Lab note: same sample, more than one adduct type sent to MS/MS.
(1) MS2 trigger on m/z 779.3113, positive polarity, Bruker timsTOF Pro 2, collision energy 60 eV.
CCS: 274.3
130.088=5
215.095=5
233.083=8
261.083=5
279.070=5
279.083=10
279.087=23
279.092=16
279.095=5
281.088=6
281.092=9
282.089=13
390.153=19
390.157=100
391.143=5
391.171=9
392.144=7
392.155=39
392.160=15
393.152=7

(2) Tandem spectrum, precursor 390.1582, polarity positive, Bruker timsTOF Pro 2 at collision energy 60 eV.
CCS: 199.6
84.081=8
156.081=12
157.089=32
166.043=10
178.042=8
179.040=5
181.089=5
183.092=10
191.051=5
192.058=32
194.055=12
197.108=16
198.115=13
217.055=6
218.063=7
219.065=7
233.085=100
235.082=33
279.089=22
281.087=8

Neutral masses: 389.1520 from 779.3113 as [2M+H]+, 389.1509 from 390.1582 as [M+H]+.
Formula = C20H24ClN3O3
Fragments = from the [M+H]+ precursor, 233.085 C13H14ClN2+, 198.115 C13H14N2+, 197.108 C13H13N2+, 183.092 C12H11N2+, 84.081 C5H10N+
Smiles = Cc1ccc(-n2nc(C)c(CC(=O)N3CCCCC3C(=O)O)c2C)cc1Cl
